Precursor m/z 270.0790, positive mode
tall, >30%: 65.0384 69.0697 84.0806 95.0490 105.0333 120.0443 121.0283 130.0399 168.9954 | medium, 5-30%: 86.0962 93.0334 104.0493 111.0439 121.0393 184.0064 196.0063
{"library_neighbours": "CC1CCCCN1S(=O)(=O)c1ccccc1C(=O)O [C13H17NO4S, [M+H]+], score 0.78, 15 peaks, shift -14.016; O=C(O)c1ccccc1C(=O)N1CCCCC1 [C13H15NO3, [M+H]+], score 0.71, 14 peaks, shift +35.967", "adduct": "[M+H]+", "formula": "C12H15NO4S", "diagnostic_ions": "105.0333 = benzoyl; 84.0806 = tetrahydropyridinium (piperidine type)", "groups": "carboxylic acid; sulfonamide; benzene ring; piperidine", "smiles": "O=C(O)c1ccccc1S(=O)(=O)N1CCCCC1", "instrument": "Orbitrap ID-X", "collision_energy": "NCE 60"}
